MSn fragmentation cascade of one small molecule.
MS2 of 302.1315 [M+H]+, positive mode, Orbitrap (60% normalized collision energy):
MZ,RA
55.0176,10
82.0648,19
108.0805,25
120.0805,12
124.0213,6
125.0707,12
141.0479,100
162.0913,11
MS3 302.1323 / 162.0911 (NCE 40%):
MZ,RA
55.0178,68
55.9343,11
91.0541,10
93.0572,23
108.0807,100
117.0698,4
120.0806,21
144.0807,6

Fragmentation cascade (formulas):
C16H20N3OS+, minus C6H8N2S gives C10H12NO+
{"formula": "C16H19N3OS", "smiles": "Cc1cccc(NC(=O)CCSc2nc(C)cc(C)n2)c1"}
